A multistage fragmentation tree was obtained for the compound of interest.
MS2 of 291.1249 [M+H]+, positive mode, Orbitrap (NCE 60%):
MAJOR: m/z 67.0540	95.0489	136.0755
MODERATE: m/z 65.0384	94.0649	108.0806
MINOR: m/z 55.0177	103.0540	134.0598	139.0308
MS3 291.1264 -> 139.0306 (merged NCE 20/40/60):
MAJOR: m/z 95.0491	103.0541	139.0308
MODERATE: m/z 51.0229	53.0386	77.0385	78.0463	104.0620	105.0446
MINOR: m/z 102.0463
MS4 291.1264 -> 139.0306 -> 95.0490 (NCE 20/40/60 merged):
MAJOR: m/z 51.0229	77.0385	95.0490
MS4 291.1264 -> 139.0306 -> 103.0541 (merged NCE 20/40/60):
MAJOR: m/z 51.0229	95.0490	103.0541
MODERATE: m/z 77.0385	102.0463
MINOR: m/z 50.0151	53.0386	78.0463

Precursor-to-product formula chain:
C16H20ClN2O+ -(C8H12N2O)-> C8H8Cl+ -(ClH)-> C8H7+
What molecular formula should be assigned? C16H19ClN2O
Annotated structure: c1(C(C)NC2CCCc3oc(C)nc32)ccccc1Cl
